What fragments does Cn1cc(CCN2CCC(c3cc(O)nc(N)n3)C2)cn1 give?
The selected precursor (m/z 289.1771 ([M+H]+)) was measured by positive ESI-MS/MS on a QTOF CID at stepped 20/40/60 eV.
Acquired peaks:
peaks = [(289.178, 100), (109.077, 85), (152.083, 7), (82.065, 6), (193.109, 4), (68.050, 3), (110.060, 3), (83.061, 2), (287.162, 2), (67.042, 2)]
